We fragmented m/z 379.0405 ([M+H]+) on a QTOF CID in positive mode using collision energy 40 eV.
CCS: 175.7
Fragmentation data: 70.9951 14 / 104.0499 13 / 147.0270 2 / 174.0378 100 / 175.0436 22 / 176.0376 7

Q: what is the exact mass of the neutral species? 378.0320
Which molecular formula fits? C14H13F3N2O3S2
What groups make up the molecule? amide; sulfone; benzene ring; thiazole; trifluoromethyl
Assigned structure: O=C(CS(=O)(=O)Cc1csc(-c2ccccc2)n1)NCC(F)(F)F
